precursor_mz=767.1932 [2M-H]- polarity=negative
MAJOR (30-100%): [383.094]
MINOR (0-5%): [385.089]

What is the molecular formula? C17H16N6O3S. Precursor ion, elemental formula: C34H31N12O6S2-. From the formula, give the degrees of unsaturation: 13. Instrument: Bruker timsTOF Pro 2. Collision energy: 20 eV. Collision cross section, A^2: 266.3.
